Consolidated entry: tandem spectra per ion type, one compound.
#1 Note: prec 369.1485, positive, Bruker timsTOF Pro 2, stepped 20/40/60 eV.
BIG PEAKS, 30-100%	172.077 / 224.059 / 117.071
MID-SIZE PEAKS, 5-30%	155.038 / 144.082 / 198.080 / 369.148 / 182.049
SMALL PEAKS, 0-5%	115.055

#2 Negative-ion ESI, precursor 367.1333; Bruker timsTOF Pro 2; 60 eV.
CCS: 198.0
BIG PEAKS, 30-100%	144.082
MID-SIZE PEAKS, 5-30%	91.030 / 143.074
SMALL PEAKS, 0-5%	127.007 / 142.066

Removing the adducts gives 368.1412 from 369.1485 as [M+H]+, 368.1406 from 367.1333 as [M-H]-.
{"formula": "C20H21ClN4O", "fragments": "from the [M-H]- precursor, 144.082 C10H10N-, 143.074 C10H9N-, 142.066 C10H8N-, 127.007 C5H4ClN2-, 91.030 C5H3N2-", "smiles": "Cc1ccc2[nH]c(C(=O)N3CCN(c4ncccc4Cl)CC3)cc2c1C", "name": "2-[4-(3-chloropyridin-2-yl)piperazine-1-carbonyl]-4,5-dimethyl-1H-indole"}
